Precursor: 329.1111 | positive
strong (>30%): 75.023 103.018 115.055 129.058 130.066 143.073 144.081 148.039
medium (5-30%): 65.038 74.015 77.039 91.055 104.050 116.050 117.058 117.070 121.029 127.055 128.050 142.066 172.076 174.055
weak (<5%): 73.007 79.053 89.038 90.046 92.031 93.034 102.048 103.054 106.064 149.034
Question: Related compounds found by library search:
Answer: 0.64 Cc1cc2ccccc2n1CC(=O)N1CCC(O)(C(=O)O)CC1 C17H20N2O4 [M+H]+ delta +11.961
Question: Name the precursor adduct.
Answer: [M+H]+
Question: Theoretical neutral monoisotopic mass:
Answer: 328.1035
Question: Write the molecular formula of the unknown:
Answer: C15H15F3N2O3
Question: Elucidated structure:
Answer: O=C(COC(=O)c1ccc(N2CC=CC2)cc1)NCC(F)(F)F
Question: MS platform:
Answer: Bruker timsTOF Pro 2
Question: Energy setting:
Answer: 60 eV
Question: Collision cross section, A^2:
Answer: 183.4
